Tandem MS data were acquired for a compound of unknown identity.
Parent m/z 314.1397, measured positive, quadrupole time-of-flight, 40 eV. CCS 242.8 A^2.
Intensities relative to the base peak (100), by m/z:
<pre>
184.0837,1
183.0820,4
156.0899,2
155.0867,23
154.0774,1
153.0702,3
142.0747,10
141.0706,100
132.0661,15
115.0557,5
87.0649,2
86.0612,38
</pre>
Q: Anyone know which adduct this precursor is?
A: [M+H]+
Q: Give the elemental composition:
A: C18H19NO4
Q: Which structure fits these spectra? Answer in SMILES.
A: c12ccccc1ccc(CCC(=O)N1CCOCC1C(=O)O)c2
